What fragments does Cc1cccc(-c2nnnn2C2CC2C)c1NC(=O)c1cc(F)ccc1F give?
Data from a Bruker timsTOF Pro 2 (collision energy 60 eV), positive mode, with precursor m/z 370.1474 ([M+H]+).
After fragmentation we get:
big peaks (>30%): [113.0208 [C6H3F2+]	141.0155 [C7H3F2O+]]
mid-size peaks (5-30%): [208.0569]
small peaks (<5%): [89.0395	116.0504	131.0611	255.0742]
